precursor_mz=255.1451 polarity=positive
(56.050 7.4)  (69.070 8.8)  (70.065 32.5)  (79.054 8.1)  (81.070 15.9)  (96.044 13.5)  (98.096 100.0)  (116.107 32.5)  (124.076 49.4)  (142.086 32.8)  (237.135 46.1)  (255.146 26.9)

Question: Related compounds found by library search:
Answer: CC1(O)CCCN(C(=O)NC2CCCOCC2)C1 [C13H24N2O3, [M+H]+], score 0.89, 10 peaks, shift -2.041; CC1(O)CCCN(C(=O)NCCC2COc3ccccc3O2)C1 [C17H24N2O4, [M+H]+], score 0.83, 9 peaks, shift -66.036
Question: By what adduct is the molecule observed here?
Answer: [M+H]+
Question: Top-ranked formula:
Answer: C11H18N4O3
Question: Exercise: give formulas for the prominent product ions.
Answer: 237.135 C11H17N4O2+, 142.086 C7H12NO2+, 124.076 C7H10NO+, 98.096 C6H12N+, 70.065 C4H8N+
Question: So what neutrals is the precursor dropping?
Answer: H2O (water) to 237.135
Question: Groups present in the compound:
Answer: alcohol, urea, piperidine
Question: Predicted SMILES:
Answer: Cc1nc(CNC(=O)N2CCCC(C)(O)C2)no1
Question: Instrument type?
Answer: Orbitrap ID-X, MSn scans merged into one pseudo-MS2
Question: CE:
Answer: stepped or merged NCE 15/20/40/60
